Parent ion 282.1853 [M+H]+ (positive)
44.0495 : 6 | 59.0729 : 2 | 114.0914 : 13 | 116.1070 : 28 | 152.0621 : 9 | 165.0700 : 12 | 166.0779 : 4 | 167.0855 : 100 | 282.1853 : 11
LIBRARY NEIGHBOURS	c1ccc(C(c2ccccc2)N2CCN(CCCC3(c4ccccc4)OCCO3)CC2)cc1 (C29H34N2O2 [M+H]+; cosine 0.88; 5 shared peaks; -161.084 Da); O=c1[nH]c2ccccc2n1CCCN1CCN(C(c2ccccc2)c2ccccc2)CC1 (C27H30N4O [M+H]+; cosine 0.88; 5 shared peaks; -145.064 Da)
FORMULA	C19H23NO
CLASS	Benzenoids > Benzene and substituted derivatives > Diphenylmethanes
SMILES	CN1CCC(OC(c2ccccc2)c2ccccc2)CC1
NAME	diphenylpyraline
INSTRUMENT	Orbitrap ID-X
COLLISION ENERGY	45% (normalized)
